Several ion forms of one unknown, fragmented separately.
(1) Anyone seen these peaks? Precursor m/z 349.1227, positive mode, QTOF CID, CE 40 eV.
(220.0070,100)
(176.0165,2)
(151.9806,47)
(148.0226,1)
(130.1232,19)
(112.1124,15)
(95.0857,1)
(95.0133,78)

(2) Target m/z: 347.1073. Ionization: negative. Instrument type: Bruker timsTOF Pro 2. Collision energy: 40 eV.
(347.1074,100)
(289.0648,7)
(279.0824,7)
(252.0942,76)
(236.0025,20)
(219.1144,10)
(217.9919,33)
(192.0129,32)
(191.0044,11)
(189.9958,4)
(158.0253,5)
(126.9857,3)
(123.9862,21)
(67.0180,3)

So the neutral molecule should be 348.1154 from 349.1227 as [M+H]+; 348.1146 from 347.1073 as [M-H]-.
Formula: C17H20N2O4S
Fragments: from the [M-H]- precursor, 252.0942 C12H16N2O2S-; 217.9919 C10H4NO3S-; 192.0129 C9H6NO2S-; 191.0044 C9H5NO2S-; 123.9862 C5H2NOS-
Smiles: CC1CN(C(=O)c2ccsc2NC(=O)c2ccco2)CC(C)(C)O1
Name: N-[3-(2,2,6-trimethylmorpholine-4-carbonyl)thiophen-2-yl]furan-2-carboxamide
